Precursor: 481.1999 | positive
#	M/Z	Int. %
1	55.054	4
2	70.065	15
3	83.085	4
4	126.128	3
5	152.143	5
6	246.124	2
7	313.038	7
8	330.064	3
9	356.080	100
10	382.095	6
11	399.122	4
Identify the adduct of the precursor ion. [M+H]+. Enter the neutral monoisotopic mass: 480.1928. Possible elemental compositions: C26H29ClN4O3 (-0.4 ppm), C26H37ClO2S2 (+0.6 ppm), C22H35F2O5PS (+3.2 ppm), C18H34FN6O2PS2 (+4.1 ppm); 148 CHNOPSFCl formulas within 5 ppm. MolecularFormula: C26H29ClN4O3. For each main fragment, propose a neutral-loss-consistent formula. 399.122 C20H20ClN4O3+, 382.095 C20H17ClN3O3+, 356.080 C18H15ClN3O3+, 313.038 C16H10ClN2O3+, 152.143 C10H18N+, 83.085 C6H11+, 70.065 C4H8N+, 55.054 C4H7+. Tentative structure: COC(=O)c1ccc2c(=O)n(-c3ccc(Cl)cc3)c(N3CCN(C4CCCCC4)CC3)nc2c1. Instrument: Orbitrap ID-X. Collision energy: NCE 45%.
